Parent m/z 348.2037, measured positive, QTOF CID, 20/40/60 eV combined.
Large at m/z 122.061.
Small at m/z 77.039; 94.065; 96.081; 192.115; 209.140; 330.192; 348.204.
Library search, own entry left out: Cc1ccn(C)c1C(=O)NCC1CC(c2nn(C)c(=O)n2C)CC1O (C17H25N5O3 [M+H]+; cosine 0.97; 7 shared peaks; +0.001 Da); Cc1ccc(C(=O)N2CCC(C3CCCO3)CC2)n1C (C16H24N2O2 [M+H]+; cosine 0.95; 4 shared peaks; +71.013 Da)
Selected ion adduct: [M+H]+
MONOISOTOPIC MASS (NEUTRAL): 347.1957
Formulas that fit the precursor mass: C17H25N5O3 (+2.0 ppm), C11H27F2N5O5 (-4.6 ppm), C15H22FN9 (-5.2 ppm), C12H23F2N9O (-8.5 ppm); 24 CHNOPSFCl formulas within 10 ppm
Neutral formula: C17H25N5O3
Determine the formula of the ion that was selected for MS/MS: C17H26N5O3+
Deduced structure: n1(C)c(C)ccc1C(=O)NCC1CC(c2nn(C)c(=O)n2C)CC1O
